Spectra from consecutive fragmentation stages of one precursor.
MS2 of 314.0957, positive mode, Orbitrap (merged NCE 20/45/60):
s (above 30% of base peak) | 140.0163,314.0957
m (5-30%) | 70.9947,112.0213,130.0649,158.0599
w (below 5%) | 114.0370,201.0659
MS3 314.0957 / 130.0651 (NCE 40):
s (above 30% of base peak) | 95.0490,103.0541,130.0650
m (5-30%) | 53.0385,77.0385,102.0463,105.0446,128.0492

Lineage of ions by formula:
C16H16N3O2S+, minus C7H8N2O2S gives C9H8N+
Q: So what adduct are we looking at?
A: [M+H]+
Q: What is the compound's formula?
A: C16H15N3O2S
Q: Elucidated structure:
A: Cc1nc(C)c(C(=O)NCc2ccc(-c3ccco3)nc2)s1
